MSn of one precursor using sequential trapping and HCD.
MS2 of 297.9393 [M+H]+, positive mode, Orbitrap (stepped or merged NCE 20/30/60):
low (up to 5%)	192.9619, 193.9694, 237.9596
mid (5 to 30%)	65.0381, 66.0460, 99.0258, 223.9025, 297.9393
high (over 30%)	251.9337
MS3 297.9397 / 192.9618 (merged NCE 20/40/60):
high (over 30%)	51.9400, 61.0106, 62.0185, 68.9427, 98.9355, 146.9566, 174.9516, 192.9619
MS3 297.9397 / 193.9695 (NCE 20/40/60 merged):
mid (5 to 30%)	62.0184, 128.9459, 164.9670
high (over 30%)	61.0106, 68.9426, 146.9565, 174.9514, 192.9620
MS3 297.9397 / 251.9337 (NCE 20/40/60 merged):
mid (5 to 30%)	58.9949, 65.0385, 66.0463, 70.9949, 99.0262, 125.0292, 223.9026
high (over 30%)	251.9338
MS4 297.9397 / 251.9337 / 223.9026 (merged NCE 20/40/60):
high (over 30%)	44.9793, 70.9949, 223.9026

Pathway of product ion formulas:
C7H9INO2S+, minus CH2O2 gives C6H7INS+, minus C2H4 gives C4H3INS+
{"formula": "C7H8INO2S", "smiles": "CC(C)(C(=O)O)c1csc(I)n1"}
